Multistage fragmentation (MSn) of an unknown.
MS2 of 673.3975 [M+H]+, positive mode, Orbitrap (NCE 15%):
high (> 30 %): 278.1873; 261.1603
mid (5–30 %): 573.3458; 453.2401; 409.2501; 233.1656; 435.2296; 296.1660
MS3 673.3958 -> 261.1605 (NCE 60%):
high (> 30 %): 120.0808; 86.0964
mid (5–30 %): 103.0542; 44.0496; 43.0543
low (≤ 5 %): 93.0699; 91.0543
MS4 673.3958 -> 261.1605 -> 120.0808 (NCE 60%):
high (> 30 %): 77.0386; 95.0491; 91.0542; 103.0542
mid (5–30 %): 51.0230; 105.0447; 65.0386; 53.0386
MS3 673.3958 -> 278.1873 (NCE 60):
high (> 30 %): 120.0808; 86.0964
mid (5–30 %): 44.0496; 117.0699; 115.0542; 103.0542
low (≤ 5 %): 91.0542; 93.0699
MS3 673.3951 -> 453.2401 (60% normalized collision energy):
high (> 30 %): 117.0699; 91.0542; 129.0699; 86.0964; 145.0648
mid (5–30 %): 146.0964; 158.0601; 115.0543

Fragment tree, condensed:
C39H53N4O6+ -(C24H32N2O4)-> C15H21N2O2+ -(C7H11NO2)-> C8H10N+
C39H53N4O6+ -(C24H29NO4)-> C15H24N3O2+
C39H53N4O6+ -(C13H20N2O)-> C26H33N2O5+
Formula: C39H52N4O6
Smiles: c1(CC(CC(O)C(Cc2ccccc2)NC(=O)OC(C)(C)C)C(=O)NC(CC(C)C)C(=O)NC(Cc2ccccc2)C(N)=O)ccccc1
